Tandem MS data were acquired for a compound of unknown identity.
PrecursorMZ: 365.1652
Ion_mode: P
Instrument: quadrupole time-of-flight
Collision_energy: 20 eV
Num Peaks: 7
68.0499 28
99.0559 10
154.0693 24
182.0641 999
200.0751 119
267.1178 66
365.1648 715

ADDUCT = [M+H]+
NEUTRAL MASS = 364.1569
PRECURSOR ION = C17H25N4O3S+
FRAGMENTS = 267.1178 C13H19N2O2S+; 182.0641 C9H12NOS+
FORMULA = C17H24N4O3S
RDBE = 8
GROUPS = amide; alcohol; pyrrolidine; thiazole
SMILES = CCc1nnc(C2CC(O)CN2C(=O)c2sc(CC(C)C)nc2C)o1
